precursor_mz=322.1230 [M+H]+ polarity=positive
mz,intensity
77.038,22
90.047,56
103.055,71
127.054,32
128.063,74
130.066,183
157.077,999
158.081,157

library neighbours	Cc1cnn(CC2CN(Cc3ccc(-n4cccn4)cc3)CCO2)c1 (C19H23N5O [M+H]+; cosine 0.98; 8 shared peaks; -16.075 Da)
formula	C15H19N3O3S
precursor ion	C15H20N3O3S+
smiles	CC(C(=O)N(C)C)S(=O)(=O)Cc1ccc(-n2cccn2)cc1
instrument	Bruker timsTOF Pro 2
collision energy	stepped 20/40/60 eV
ccs	248.8
